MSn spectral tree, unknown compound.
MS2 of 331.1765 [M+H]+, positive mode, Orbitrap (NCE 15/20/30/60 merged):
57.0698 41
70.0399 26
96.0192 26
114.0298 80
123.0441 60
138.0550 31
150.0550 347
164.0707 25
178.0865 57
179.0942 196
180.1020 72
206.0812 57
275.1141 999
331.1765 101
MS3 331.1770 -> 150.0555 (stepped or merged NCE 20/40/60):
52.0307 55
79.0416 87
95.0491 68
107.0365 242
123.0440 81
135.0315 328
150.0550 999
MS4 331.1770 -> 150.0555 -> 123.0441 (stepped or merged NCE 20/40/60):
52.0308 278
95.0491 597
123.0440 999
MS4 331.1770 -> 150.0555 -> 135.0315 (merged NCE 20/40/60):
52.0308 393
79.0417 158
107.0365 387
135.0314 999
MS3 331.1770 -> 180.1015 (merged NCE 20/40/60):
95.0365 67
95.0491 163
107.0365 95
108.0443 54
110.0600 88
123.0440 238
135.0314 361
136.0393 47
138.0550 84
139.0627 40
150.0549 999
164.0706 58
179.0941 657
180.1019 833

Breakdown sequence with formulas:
C17H23N4O3+ -(C9H15N3O)-> C8H8NO2+ -(CHN)-> C7H7O2+
C17H23N4O3+ -(C9H15N3O)-> C8H8NO2+ -(CH3)-> C7H5NO2+
C17H23N4O3+ -(C7H9N3O)-> C10H14NO2+
1. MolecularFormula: C17H22N4O3
2. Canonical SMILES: COc1ccc2c(c1)N(C(=O)c1ncn(C(C)(C)C)n1)CC(C)O2
